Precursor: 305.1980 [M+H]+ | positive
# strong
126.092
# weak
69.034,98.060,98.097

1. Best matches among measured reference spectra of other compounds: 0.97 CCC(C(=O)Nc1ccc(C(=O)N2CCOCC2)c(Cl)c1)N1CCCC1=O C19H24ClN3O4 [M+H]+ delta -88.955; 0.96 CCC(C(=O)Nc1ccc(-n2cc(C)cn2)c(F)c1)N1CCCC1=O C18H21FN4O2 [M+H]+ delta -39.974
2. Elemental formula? C16H24N4O2
3. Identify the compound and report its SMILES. CCC(C(=O)N(C)c1cccnc1N(C)C)N1CCCC1=O
4. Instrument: Bruker timsTOF Pro 2
5. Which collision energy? 40 eV
6. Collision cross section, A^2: 165.8
